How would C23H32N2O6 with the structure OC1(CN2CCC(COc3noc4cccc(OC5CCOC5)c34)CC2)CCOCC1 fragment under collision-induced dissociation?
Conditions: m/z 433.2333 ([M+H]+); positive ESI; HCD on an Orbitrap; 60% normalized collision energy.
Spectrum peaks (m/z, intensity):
strong (>30%): 212.1648 98.0962
medium (5-30%): 194.1542 97.0645 67.0540 87.0437 69.0696 79.0539 82.0649 164.1431 166.1591 96.0805
weak (<5%): 126.0910 55.0541 110.0963 166.1229
